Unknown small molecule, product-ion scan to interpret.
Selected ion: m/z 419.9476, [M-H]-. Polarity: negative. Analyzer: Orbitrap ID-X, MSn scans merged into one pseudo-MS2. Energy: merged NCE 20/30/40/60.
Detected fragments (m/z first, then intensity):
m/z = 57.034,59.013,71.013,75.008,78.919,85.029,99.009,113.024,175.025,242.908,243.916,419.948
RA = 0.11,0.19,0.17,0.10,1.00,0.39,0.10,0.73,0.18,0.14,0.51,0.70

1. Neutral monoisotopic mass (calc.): 420.9564
2. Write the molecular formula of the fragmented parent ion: C14H12BrClNO7-
3. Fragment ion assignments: 243.916 C8H4BrClNO-, 175.025 C6H7O6-, 113.024 C5H5O3-, 85.029 C4H5O2-, 78.919 Br-, 71.013 C3H3O2-, 59.013 C2H3O2-, 57.034 C3H5O-
4. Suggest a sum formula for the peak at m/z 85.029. C4H5O2-
5. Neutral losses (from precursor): C6H8O6 (an anhydro-hexuronic acid) to 243.916
6. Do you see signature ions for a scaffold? 175.025 = glucuronate minus water, 113.024 = hexuronic-acid or hexose ring fragment, 78.919 = bromide, 59.013 = acetate or sugar cross-ring ion
7. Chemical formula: C14H13BrClNO7
8. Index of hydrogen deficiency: 8
9. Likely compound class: Organooxygen compounds / Carbohydrates and carbohydrate conjugates
10. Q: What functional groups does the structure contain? carboxylic acid; alcohol; glycoside; benzene ring; indole; aryl chloride; aryl bromide
11. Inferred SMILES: O=C(O)C1OC(Oc2c[nH]c3ccc(Br)c(Cl)c23)C(O)C(O)C1O
